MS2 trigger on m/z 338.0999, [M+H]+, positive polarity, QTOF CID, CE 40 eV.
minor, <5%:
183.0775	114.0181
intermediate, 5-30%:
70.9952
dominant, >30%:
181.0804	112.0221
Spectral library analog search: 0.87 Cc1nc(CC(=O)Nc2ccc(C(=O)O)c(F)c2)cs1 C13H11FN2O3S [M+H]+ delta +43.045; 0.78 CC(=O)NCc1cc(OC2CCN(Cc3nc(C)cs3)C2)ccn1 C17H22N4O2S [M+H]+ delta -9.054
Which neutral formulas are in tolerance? C15H19N3O2S2 (+2.2 ppm), C10H17FN5O5P (-7.4 ppm), C15H16FN3O3S (+8.8 ppm); 81 CHNOPSFCl formulas within 10 ppm
Formula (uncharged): C15H19N3O2S2
Exercise: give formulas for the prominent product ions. 181.0804 C9H13N2S+; 112.0221 C5H6NS+
Putative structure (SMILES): CCOC(=O)c1csc(C2CCCN2Cc2csc(C)n2)n1
